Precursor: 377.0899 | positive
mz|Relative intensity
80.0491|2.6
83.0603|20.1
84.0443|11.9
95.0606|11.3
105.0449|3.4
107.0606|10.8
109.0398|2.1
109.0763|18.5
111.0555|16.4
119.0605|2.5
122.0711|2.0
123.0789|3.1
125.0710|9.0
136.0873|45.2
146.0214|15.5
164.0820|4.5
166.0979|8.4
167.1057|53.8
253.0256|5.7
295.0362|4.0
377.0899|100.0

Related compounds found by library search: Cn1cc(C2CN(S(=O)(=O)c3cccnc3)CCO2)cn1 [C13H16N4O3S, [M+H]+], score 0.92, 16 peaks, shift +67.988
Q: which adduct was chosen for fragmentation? [M+H]+
Empirical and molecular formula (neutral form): C14H15F3N4O3S
Structure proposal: Cn1cc(C2CN(S(=O)(=O)c3ccc(C(F)(F)F)nc3)CCO2)cn1
MS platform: Bruker timsTOF Pro 2
Energy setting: 20/40/60 eV combined
CCS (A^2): 186.0
